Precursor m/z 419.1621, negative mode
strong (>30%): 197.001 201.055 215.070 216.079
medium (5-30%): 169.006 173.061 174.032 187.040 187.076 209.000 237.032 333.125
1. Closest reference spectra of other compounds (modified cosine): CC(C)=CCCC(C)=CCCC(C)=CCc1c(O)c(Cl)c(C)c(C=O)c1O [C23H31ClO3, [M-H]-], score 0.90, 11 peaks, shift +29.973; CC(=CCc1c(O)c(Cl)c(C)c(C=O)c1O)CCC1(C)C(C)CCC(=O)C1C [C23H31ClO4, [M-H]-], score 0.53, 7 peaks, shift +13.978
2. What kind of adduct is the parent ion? [M-H]-
3. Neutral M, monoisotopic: 420.1704
4. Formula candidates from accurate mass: C16H26ClFN6O4 (+1.3 ppm), C12H27F3N8OS2 (-1.8 ppm), C11H30Cl2N10OS (-1.9 ppm), C23H29ClO5 (-2.3 ppm), C17H34Cl2O7 (+2.9 ppm); 82 CHNOPSFCl formulas within 5 ppm
5. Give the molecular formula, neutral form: C23H29ClO5
6. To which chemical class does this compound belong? Prenol lipids / Terpene glycosides
7. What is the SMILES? CC(=CCc1c(O)c(Cl)c(C)c(C=O)c1O)CCC=C(C)C1CC(=O)C(C)(C)O1
8. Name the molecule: Ascofuranone
9. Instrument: Orbitrap ID-X
10. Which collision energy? 60% (normalized)
